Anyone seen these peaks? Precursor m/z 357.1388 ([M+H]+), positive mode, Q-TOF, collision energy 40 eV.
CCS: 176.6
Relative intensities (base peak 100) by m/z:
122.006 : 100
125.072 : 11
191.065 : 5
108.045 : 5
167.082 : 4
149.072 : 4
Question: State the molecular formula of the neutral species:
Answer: C18H20N4O2S
Question: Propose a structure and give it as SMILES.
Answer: CC(=O)NCc1cc(OC2CCN(Cc3cc(C#N)cs3)C2)ccn1
